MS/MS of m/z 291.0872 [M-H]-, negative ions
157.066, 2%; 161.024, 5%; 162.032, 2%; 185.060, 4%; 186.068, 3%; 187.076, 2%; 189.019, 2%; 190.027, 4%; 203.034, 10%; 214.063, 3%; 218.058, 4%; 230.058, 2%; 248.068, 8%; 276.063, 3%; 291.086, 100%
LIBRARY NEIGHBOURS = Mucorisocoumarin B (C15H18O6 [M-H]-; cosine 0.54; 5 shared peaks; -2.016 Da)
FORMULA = C15H16O6
PRECURSOR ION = C15H15O6-
FRAGMENTS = 248.068 C13H12O5-; 218.058 C12H10O4-; 203.034 C11H7O4-; 185.060 C12H9O2-; 161.024 C9H5O3-
SMILES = c1c(OC)cc2c(c1O)C(=O)OC1(C)CC(O)C(O)C=C21
NAME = Altenuene
INSTRUMENT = Orbitrap ID-X
COLLISION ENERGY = NCE 20/45/60 merged
